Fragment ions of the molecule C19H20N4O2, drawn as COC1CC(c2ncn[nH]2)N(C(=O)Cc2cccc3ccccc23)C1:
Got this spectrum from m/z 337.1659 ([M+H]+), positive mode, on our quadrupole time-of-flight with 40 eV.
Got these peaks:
strong (>30%): 141.071 169.109
medium (5-30%): 70.041 100.076 120.056 137.083
weak (<5%): 68.050 96.057 115.055
Collision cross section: 177.2
